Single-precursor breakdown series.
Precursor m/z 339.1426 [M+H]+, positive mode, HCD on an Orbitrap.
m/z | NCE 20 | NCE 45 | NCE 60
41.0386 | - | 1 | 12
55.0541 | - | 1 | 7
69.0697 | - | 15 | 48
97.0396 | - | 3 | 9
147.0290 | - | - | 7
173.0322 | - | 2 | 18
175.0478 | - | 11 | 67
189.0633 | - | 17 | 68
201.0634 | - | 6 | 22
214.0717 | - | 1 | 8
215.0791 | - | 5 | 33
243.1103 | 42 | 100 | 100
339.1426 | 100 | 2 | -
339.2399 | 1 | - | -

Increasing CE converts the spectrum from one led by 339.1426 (C16H18F3N4O+) to one led by 243.1103 (C12H14F3N2+).
Which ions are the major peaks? 243.1103 C12H14F3N2+, 215.0791 C10H10F3N2+, 201.0634 C9H8F3N2+, 189.0633 C8H8F3N2+, 175.0478 C7H6F3N2+, 173.0322 C7H4F3N2+, 69.0697 C5H9+, 41.0386 C3H5+. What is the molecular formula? C16H17F3N4O. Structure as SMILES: C1CC(COc2cnccn2)CCN1c1ccnc(C(F)(F)F)c1.
